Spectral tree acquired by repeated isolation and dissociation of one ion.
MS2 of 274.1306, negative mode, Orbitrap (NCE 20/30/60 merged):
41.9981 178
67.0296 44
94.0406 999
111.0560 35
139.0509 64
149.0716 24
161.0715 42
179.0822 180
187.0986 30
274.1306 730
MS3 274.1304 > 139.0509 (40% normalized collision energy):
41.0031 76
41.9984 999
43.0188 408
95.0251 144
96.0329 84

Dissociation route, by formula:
C13H16N5O2- -(C7H9N3)-> C6H7N2O2-
Adduct	[M-H]-
Formula	C13H17N5O2
Smiles	Cc1noc(C2CC(O)C(CNc3cnccn3)C2)n1
